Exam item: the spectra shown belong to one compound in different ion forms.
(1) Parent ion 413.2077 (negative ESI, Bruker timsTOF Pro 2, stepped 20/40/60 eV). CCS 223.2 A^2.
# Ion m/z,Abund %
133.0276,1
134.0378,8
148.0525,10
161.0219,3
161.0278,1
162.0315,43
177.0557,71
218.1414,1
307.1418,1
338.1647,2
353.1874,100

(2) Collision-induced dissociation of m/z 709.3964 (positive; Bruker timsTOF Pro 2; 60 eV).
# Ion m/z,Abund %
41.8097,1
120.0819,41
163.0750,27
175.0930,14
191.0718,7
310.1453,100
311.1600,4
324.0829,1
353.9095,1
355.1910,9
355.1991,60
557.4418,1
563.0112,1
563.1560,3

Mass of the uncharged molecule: 354.1938 from 413.2077 as [M+CH3COO]-; 354.1946 from 709.3964 as [2M+H]+.
Q: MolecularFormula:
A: C21H26N2O3
Q: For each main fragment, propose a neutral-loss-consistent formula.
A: from the [2M+H]+ precursor, 310.1453 C19H20NO3+, 191.0718 C11H11O3+, 163.0750 C10H11O2+, 120.0819 C8H10N+
Q: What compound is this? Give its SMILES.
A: COc1ccc2c(c1)CC(C(=O)Nc1ccc(CCN(C)C)cc1)CO2
